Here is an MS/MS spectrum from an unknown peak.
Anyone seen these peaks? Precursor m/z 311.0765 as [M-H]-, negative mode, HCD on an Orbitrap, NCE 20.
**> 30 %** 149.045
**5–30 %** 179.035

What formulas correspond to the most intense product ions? 179.035 C9H7O4-, 149.045 C5H9O5-
Assignment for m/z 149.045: C5H9O5-
Characteristic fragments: 179.035 = caffeate
Formula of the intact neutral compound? C14H16O8
Molecule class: Cinnamic acids and derivatives / Hydroxycinnamic acids and derivatives
From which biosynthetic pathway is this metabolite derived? Shikimates and Phenylpropanoids > Phenylpropanoids (C6-C3)
What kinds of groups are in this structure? carboxylic acid, ester, phenol, alcohol, benzene ring
Proposed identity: (2S,3S)-2-[(E)-3-(3,4-dihydroxyphenyl)prop-2-enoyl]oxy-3,4-dihydroxy-2-methylbutanoic acid
Suggested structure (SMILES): O=C(C=Cc1ccc(O)c(O)c1)OC(C)(C(=O)O)C(O)CO
Reported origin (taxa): Bidens pilosa
